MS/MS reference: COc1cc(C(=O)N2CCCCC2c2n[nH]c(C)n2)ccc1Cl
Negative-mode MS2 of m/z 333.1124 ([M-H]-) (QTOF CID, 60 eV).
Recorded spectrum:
91.0186 24.3
95.0492 45.7
96.0566 27.8
105.0456 3.7
108.0573 3.5
121.0651 25.2
125.9879 36.7
126.9972 5.0
132.0566 100.0
136.0887 12.8
143.0354 3.5
146.0249 33.7
146.0722 6.5
148.0883 72.2
160.0399 4.4
172.0366 3.7
172.0428 4.3
182.0014 37.7
196.0200 20.7
